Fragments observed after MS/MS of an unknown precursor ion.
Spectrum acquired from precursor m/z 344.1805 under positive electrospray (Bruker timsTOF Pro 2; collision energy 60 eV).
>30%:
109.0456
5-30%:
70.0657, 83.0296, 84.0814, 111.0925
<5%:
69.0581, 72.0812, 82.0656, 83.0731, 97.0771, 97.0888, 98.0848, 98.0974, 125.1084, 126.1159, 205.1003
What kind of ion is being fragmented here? [M+H]+. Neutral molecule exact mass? 343.1730. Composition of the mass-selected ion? C16H27FN3O2S+. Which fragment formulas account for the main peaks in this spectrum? 111.0925 C6H11N2+, 109.0456 C7H6F+, 84.0814 C5H10N+, 70.0657 C4H8N+. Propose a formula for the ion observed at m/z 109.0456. C7H6F+. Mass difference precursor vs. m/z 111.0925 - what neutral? C10H16FNO2S. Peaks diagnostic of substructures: 109.0456 = fluorobenzyl. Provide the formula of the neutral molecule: C16H26FN3O2S. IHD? 5. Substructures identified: tertiary amine; sulfonamide; benzene ring; piperazine; aryl fluoride. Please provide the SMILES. CC1CN(CCN(C)Cc2ccc(F)cc2)CCN1S(C)(=O)=O.
